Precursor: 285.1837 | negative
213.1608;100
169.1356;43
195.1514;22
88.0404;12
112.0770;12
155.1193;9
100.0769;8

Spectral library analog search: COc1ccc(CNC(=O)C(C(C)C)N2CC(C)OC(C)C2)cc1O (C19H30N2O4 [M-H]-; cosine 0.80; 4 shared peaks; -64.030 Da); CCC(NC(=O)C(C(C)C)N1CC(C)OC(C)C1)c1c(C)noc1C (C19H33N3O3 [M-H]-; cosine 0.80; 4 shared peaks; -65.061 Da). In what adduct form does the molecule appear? [M-H]-. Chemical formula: C14H26N2O4. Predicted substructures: carboxylic acid; amide; tertiary amine; morpholine. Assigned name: 3-[2-(2,6-dimethylmorpholin-4-yl)-3-methylbutanamido]propanoic acid. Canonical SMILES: CC1CN(C(C(=O)NCCC(=O)O)C(C)C)CC(C)O1. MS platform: Bruker timsTOF Pro 2. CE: 40 eV. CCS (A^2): 178.0.
